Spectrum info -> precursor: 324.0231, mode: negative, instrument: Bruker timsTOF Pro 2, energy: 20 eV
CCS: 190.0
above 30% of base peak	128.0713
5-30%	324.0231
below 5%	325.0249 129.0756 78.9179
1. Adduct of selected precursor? [M-H]-
2. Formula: C14H16BrNO3
3. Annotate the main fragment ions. 128.0713 C6H10NO2-
4. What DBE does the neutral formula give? 7
5. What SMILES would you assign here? CC1(C(=O)O)CCN(C(=O)Cc2ccccc2Br)C1
